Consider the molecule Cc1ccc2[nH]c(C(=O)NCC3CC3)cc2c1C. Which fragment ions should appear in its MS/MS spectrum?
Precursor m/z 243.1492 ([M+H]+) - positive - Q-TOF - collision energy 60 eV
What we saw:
Intense (over 30%): m/z 117.0703
Moderate (5 to 30%): m/z 91.0543, 115.0547, 130.0658, 131.0726, 144.0808
Faint (up to 5%): m/z 77.0385, 102.0465, 142.0659, 143.0722
CCS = 159.3
